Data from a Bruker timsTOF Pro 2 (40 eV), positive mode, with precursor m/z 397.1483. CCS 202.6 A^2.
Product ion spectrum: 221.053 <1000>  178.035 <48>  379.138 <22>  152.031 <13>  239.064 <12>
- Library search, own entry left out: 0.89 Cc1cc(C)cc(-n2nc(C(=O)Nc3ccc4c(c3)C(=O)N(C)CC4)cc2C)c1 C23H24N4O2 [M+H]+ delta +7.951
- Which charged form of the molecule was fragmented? [M+H]+
- Neutral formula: C21H18F2N4O2
- Which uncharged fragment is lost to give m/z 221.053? C10H12N2O
- Identify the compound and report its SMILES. Cc1cc(C(=O)Nc2ccc3c(c2)C(=O)N(C)CC3)nn1-c1ccc(F)cc1F
